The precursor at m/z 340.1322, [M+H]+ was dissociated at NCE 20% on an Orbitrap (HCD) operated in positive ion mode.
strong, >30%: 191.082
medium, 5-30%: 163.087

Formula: C15H21N3O4S
Groups: carboxylic acid, amide, thioether
Smiles: C1CCc2cc(=O)n(CC(=O)NC(CCSC)C(=O)O)nc2C1
